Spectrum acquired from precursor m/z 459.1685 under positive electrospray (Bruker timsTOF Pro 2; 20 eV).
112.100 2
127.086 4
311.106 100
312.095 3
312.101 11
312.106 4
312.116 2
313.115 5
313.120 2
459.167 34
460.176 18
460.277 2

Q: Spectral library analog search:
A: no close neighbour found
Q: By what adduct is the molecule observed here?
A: [M+Na]+
Q: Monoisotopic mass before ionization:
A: 436.1780
Q: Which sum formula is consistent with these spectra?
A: C20H28N4O5S
Q: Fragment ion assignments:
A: 311.106 C14H19N2O4S+; 127.086 C6H11N2O+
Q: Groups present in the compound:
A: tertiary amine, sulfonamide, benzene ring
Q: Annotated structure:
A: CC(C)(C)c1nc(CN2CCCN(S(=O)(=O)c3ccc4c(c3)OCCO4)CC2)no1
